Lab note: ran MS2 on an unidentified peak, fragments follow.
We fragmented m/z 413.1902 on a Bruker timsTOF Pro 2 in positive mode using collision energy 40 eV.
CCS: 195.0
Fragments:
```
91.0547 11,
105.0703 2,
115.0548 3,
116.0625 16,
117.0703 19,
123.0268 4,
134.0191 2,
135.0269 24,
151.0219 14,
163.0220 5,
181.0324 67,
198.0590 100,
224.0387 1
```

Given [M+H]+, one obtains M = 413.1902 - 1.0073 = 412.1829 Da.
Taking C23H28N2O3S from the 122 candidates at 10 ppm (+2.1 ppm error, RDBE 11).
Product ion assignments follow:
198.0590 C9H12NO2S+, loss of C14H17NO
181.0324 C9H9O2S+, loss of C14H20N2O
135.0269 C8H7S+, loss of C15H22N2O3
117.0703 C9H9+, loss of C14H20N2O3S
116.0625 C9H8+, loss of C14H21N2O3S
The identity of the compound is O=C(NCC1CS(=O)(=O)c2ccccc21)NC1CCCC(c2ccccc2)CC1, formula C23H28N2O3S.
